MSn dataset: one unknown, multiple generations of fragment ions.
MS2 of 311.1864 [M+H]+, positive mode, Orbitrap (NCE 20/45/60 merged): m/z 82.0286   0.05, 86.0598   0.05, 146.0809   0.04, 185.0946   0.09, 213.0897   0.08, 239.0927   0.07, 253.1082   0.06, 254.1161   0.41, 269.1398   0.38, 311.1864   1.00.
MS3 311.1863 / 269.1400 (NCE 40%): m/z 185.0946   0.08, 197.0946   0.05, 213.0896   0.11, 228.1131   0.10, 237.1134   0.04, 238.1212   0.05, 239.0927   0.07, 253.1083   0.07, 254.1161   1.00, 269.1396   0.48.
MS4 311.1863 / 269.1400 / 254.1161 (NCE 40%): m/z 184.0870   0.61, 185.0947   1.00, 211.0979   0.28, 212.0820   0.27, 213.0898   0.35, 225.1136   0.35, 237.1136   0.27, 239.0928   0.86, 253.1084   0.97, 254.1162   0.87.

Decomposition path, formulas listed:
C18H23N4O+, minus C3H6 gives C15H17N4O+, minus CH3 gives C14H14N4O+
Write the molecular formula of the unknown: C18H22N4O. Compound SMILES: c1(-c2c(C)nn3c(NC(C)C)cc(C)nc23)ccccc1OC.
